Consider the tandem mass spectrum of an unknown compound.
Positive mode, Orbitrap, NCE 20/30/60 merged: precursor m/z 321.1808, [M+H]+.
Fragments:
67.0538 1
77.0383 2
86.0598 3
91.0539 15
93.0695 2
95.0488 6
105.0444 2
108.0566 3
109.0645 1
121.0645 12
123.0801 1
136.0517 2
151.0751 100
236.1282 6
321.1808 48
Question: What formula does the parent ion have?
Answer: C17H25N2O4+
Question: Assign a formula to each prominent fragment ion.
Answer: 236.1282 C13H18NO3+; 151.0751 C9H11O2+; 121.0645 C8H9O+; 95.0488 C6H7O+; 91.0539 C7H7+; 86.0598 C4H8NO+
Question: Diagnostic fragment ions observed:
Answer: 91.0539 = benzyl/tropylium
Question: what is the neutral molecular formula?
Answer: C17H24N2O4
Question: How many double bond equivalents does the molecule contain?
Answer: 7
Question: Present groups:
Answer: amide, methoxy, tertiary amine, benzene ring, morpholine
Question: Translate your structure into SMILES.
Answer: COc1cc(CN2CCOC(C(=O)NC3CC3)C2)cc(OC)c1
Question: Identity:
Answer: N-cyclopropyl-4-[(3,5-dimethoxyphenyl)methyl]morpholine-2-carboxamide
